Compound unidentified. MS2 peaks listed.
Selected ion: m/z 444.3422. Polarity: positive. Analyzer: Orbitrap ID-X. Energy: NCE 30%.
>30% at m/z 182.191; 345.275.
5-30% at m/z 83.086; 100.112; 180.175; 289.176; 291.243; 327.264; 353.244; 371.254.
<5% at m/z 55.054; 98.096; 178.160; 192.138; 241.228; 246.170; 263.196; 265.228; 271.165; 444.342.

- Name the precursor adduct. [M+H]+
- what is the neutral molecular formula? C23H45N3O5
- Which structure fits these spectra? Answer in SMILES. CC(C)(C)NC(=O)N(CCCCCCN1CC(O)C(O)C(O)C1CO)C1CCCCC1
